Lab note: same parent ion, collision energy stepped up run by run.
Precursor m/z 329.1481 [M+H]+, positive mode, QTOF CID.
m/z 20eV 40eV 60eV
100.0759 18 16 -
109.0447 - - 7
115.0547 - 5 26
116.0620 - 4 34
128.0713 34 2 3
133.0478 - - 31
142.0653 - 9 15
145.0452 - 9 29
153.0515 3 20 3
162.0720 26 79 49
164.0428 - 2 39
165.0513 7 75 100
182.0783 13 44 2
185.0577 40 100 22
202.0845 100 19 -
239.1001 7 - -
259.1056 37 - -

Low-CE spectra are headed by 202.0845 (C10H11F3N+); high-CE spectra are headed by 165.0513 (C10H7F2+).
{"fragments": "259.1056 C12H14F3N2O+; 202.0845 C10H11F3N+; 165.0513 C10H7F2+; 164.0428 C10H6F2+; 153.0515 C9H7F2+; 145.0452 C10H6F+; 142.0653 C10H8N+; 128.0713 C6H10NO2+", "formula": "C16H19F3N2O2", "smiles": "CCCC(=O)NCC(=O)NC1CC1c1ccccc1C(F)(F)F", "name": "N-[({2-[2-(trifluoromethyl)phenyl]cyclopropyl}carbamoyl)methyl]butanamide"}
